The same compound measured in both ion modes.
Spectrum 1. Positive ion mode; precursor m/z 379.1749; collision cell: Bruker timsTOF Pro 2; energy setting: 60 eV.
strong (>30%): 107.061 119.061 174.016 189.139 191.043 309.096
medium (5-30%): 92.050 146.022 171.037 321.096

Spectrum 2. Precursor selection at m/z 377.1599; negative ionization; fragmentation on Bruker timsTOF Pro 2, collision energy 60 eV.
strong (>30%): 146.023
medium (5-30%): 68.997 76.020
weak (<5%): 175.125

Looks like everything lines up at 378.1676 from 379.1749 as [M+H]+, 378.1672 from 377.1599 as [M-H]- neutral.
formula: C19H21F3N4O
fragments: from the [M-H]- precursor, 146.023 C6H3F3N-, 68.997 CF3-
smiles: O=C(NCc1ccc(N2CCCCCC2)nc1)c1ccc(C(F)(F)F)nc1
